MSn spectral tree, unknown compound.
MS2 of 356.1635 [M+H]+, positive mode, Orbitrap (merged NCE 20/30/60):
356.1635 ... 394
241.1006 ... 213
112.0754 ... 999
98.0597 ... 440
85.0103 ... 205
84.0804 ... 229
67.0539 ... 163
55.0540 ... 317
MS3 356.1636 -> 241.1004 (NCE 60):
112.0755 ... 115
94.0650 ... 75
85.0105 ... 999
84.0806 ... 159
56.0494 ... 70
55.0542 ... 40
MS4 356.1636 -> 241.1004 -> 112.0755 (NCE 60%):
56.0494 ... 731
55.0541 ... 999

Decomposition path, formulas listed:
C16H26N3O4S+ -(C5H9NO2)-> C11H17N2O2S+ -(C5H7NOS)-> C6H10NO+
Formula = C16H25N3O4S
Smiles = C1CC(C(=O)NC2CSC(C(=O)O)C2)CCN1C(=O)N1CCCC1
